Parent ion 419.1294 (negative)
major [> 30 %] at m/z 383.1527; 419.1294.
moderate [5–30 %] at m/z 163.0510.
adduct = [M+Cl]-
neutral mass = 384.1598
formula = C20H21FN4O3
fragments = 383.1527 C20H20FN4O3-, 163.0510 C8H7N2O2-
smiles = Cn1c(=O)oc2cc(NC(=O)NCC3CCN(c4ccc(F)cc4)C3)ccc21
instrument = Orbitrap ID-X
collision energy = NCE 15%
